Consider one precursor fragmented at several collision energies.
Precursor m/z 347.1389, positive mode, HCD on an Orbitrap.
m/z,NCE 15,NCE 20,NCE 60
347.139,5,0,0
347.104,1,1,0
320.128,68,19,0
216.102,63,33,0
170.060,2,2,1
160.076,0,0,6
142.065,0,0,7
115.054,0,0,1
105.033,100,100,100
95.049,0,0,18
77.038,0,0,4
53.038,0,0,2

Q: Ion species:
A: [M+H]+
Q: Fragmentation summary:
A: 320.128 C20H18NO3+, 216.102 C13H14NO2+, 105.033 C7H5O+
Q: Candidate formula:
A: C21H18N2O3
Q: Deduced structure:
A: CCOC(=O)CC1(C#N)c2ccccc2C=CN1C(=O)c1ccccc1
